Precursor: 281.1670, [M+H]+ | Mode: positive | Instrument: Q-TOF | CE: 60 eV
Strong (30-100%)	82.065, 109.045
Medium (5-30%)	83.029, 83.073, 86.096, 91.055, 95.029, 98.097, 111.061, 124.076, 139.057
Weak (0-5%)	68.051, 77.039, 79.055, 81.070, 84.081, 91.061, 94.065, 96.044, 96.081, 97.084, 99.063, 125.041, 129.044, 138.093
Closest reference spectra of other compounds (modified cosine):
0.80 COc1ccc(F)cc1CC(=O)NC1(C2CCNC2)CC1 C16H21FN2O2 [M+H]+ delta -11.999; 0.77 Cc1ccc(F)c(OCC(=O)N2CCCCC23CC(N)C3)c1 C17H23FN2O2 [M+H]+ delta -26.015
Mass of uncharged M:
280.1587
Proposed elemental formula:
C15H21FN2O2
Proposed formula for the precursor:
C15H22FN2O2+
List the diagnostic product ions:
109.045 = fluorobenzyl
Putative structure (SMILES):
Cc1ccc(F)c(OCC(=O)NC2CCNC2(C)C)c1
Any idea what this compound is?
N-(2,2-dimethylpyrrolidin-3-yl)-2-(2-fluoro-5-methylphenoxy)acetamide
